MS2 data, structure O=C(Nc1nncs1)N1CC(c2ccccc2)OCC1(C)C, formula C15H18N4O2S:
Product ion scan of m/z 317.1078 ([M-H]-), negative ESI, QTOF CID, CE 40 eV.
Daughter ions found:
pico m/z 91.0559, int. 0.027 | pico m/z 99.9982, int. 0.053 | pico m/z 118.0666, int. 0.245 | pico m/z 119.0505, int. 0.027 | pico m/z 133.0656, int. 0.083 | pico m/z 160.1121, int. 0.037 | pico m/z 190.1240, int. 0.262 | pico m/z 258.1249, int. 1.000
CCS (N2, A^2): 179.3
